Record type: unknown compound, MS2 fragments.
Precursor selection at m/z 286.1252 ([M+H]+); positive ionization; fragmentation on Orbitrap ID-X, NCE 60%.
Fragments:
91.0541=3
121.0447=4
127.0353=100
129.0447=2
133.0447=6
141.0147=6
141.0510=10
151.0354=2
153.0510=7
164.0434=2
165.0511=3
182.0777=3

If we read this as [M+H]+, the neutral should be 286.1252 - 1.0073 = 285.1179 Da.
The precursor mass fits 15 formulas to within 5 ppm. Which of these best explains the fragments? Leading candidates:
C9H23N3O3S2 -0.6 ppm, 15%
C14H17F2NO3 +1.0 ppm, 99%
C8H19N3O8 +2.5 ppm, 81%
C8H18F2N5O2P +4.6 ppm, 15%
Assigning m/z 133.0447 as C9H6F+ works for C14H17F2NO3; the same peak has no subformula in C8H19N3O8.
Scoring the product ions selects C14H17F2NO3 (mass error +1.0 ppm, RDBE 6).
Key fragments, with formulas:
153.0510 C9H7F2+, loss of C5H11NO3
141.0510 C8H7F2+, loss of C6H11NO3
141.0147 C7H3F2O+, loss of C7H15NO2
133.0447 C9H6F+, loss of C5H12FNO3
127.0353 C7H5F2+, loss of C7H13NO3
These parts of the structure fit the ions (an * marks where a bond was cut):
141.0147 *OC(*)c1ccc(F)c(F)c1
127.0353 *C(*)c1ccc(F)c(F)c1
Result: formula C14H17F2NO3, SMILES CCOC(=O)CNC1CCOC1c1ccc(F)c(F)c1
